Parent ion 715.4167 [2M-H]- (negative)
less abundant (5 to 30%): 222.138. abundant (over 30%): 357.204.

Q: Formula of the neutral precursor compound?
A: C18H26N6O2
Q: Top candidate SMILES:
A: C(CCC(=O)N1CCC(N(C)Cc2cc(=O)[nH]c(N)n2)C1)n1cccc1
Q: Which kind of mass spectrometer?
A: Bruker timsTOF Pro 2
Q: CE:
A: 40 eV
Q: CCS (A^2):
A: 263.8
